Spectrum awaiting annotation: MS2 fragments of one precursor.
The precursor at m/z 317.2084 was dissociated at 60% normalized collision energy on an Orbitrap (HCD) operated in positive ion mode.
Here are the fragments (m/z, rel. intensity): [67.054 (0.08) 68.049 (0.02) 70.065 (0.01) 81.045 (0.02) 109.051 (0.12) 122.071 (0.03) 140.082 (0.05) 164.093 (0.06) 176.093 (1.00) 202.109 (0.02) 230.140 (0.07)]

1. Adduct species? [M+H]+
2. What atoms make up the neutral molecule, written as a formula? C16H24N6O
3. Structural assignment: Cc1nc2ncnn2c(N2CCC(N3CCC(O)C3)CC2)c1C
